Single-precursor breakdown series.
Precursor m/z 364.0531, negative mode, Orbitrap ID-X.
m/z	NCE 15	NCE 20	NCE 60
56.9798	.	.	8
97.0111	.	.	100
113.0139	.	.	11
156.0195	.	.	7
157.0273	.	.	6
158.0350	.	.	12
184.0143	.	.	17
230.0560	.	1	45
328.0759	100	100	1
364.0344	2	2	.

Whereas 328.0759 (C16H14N3O3S-) is the most intense fragment under gentle conditions, 97.0111 (C5H5S-) prevails under harsh ones.
Adduct: [M+Cl]-
Formula: C16H15N3O3S
Smiles: CCOC(=O)c1cnn2ccc(NC(=O)c3cc(C)cs3)cc12
